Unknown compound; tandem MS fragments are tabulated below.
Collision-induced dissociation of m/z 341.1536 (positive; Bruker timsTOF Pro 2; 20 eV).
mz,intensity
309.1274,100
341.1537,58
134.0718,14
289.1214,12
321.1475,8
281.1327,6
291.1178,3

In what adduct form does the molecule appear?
[M+H]+
What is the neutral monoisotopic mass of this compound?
340.1459
Assign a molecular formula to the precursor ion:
C14H19F2N6O2+
For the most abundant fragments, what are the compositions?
321.1475 C14H18FN6O2+, 309.1274 C13H15F2N6O+, 281.1327 C12H15F2N6+, 134.0718 C7H8N3+
What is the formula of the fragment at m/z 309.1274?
C13H15F2N6O+
Detected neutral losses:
FH (hydrogen fluoride) to 321.1475; CH4O (methanol) to 309.1274
Identify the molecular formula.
C14H18F2N6O2
Number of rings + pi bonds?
8
Anyone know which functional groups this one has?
amide, methoxy, pyrazole
What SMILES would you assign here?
COCc1nc2n(n1)CC(NC(=O)Cn1ccc(C(F)F)n1)CC2
